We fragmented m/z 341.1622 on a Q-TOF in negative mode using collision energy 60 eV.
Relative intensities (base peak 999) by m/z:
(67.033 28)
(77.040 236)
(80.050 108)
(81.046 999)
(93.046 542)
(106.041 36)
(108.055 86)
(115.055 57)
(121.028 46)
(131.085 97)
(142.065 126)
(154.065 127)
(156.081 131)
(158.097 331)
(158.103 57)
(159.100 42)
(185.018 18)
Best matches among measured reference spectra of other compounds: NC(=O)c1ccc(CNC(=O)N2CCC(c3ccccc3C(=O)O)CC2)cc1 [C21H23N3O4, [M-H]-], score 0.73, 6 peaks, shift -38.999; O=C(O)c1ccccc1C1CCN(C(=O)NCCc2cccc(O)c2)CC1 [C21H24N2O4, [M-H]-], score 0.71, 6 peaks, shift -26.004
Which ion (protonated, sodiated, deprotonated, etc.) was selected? [M-H]-
Possible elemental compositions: C18H22N4O3 (+0.8 ppm), C13H25F3N4OS (-1.9 ppm), C18H25ClF2N2 (+6.0 ppm), C15H26N4O3S (-9.0 ppm), C16H29F3S2 (+9.3 ppm); 49 CHNOPSFCl formulas within 10 ppm
Which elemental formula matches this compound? C18H22N4O3
What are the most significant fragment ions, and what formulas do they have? 158.097 C11H12N-, 156.081 C11H10N-, 142.065 C10H8N-, 108.055 C5H6N3-, 93.046 C5H5N2-, 81.046 C4H5N2-, 80.050 C5H6N-, 77.040 C6H5-
Any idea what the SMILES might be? Cc1n[nH]cc1CNC(=O)N1CCC(c2ccccc2C(=O)O)CC1
